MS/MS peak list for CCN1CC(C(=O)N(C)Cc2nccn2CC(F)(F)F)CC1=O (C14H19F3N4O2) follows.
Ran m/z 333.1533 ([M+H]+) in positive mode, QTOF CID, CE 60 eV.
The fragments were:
over 30%: 151.048,163.049. 5 to 30%: 84.044,131.042. up to 5%: 82.053,110.022,112.077.
Ion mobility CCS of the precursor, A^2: 166.7
